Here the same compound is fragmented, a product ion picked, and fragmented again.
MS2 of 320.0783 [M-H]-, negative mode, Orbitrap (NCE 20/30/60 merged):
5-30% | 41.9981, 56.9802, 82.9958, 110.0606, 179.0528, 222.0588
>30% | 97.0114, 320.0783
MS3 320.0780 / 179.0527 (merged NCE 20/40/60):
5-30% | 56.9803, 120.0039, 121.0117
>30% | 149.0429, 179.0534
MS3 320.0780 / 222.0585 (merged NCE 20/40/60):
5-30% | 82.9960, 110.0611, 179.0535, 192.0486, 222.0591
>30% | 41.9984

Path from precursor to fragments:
C16H18NO2S2-, minus C6H7NOS gives C10H11OS-
C16H18NO2S2-, minus C5H6S gives C11H12NO2S-
1. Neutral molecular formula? C16H19NO2S2
2. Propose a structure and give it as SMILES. c1ccc(C(NC(=O)c2cc(C)cs2)C2CCOCC2)s1
